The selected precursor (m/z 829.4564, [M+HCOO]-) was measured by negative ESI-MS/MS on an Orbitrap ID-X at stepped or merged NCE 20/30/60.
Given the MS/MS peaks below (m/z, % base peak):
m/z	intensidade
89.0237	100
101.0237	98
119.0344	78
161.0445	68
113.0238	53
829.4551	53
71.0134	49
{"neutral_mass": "784.4609", "fragments": "161.0445 C6H9O5-; 119.0344 C4H7O4-; 113.0238 C5H5O3-; 101.0237 C4H5O3-; 89.0237 C3H5O3-", "diagnostic_ions": "113.0238 = hexuronic-acid or hexose ring fragment", "formula": "C41H68O14", "smiles": "CC(C)(O)C1CCC(C)(C2C(O)CC3(C)C4CC(OC5OC(CO)C(O)C(O)C5O)C5C(C)(C)C(OC6OCC(O)C(O)C6O)CCC56CC46CCC23C)O1", "name": "Astragaloside IV", "reported_from": "Astragalus mongholicus, Astragalus membranaceus, Astragalus pterocephalus, among others"}
